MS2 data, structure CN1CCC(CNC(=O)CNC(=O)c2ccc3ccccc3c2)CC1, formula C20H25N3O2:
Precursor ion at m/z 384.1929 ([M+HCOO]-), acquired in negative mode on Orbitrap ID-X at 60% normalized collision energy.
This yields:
above 30% of base peak: [44.9977]
5-30%: [41.9981, 166.0656, 182.0604, 182.1292, 184.0760, 210.0550, 210.1240]
below 5%: [155.1178, 157.0653]
